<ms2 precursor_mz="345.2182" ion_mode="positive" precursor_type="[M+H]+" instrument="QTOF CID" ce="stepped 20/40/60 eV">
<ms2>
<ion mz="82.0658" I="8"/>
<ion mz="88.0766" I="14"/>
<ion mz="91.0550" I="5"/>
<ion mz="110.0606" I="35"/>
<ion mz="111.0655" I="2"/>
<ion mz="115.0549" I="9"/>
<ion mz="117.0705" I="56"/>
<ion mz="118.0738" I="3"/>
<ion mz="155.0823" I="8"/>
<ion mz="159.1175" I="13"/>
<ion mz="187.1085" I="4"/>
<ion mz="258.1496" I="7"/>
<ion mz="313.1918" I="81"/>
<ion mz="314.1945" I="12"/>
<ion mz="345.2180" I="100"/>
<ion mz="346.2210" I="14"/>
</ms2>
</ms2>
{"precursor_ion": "C20H29N2O3+", "diagnostic_ions": "91.0550 = benzyl/tropylium", "formula": "C20H28N2O3", "name": "1-(2-methoxyethyl)-N-[(1-methyl-1,2,3,4-tetrahydronaphthalen-1-yl)methyl]-5-oxopyrrolidine-3-carboxamide", "smiles": "O=C1CC(C(=O)NCC2(C)CCCc3ccccc32)CN1CCOC"}
